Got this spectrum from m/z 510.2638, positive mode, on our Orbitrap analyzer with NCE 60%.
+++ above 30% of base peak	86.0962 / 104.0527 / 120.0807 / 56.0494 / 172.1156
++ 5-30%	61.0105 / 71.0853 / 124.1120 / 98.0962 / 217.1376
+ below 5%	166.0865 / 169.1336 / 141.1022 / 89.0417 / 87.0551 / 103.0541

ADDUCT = [M+H]+
FORMULA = C25H39N3O6S
FRAGMENTS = 172.1156 C9H18NS+, 120.0807 C8H10N+, 104.0527 C4H10NS+, 98.0962 C6H12N+, 86.0962 C5H12N+, 71.0853 C5H11+, 61.0105 C2H5S+, 56.0494 C3H6N+
DIAGNOSTIC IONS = 120.0807 = phenylalanine immonium; 86.0962 = leucine/isoleucine immonium
NAME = Boc-Met-Leu-Phe-OH
SMILES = CC(C)CC(NC(=O)C(CCSC)NC(=O)OC(C)(C)C)C(=O)NC(Cc1ccccc1)C(=O)O
